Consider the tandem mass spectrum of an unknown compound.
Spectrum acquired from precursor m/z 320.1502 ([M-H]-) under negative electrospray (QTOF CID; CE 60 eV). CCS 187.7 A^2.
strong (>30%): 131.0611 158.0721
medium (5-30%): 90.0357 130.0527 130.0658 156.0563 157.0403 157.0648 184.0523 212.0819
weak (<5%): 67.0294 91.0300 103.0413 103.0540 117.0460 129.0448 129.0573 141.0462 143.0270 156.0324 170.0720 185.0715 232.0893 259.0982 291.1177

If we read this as [M-H]-, the neutral should be 320.1502 + 1.0073 = 321.1575 Da.
Mass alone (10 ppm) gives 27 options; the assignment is C18H19N5O, error -4.6 ppm, RDBE 12.
My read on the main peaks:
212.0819 C12H10N3O-, loss of C6H8N2
184.0523 C10H6N3O-, loss of C8H12N2
158.0721 C9H8N3-, loss of C9H10N2O
157.0648 C11H9O-, loss of C7H9N5
156.0563 C9H6N3-, loss of C9H12N2O
131.0611 C8H7N2-, loss of C10H11N3O
130.0658 C9H8N-, loss of C9H10N4O
130.0527 C8H6N2-, loss of C10H12N3O
90.0357 C6H4N-, loss of C12H14N4O
Cleaved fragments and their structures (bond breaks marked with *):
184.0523 *C(=O)Nc1cccc(-c2cn[nH]c2)c1
158.0721 *Nc1cccc(-c2cn[nH]c2)c1
156.0563 *Nc1cccc(-c2cn[nH]c2)c1
90.0357 *Nc1cccc(*)c1
So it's Cn1ncc2c1CC(C(=O)Nc1cccc(-c3cn[nH]c3)c1)CC2, which fits C18H19N5O.
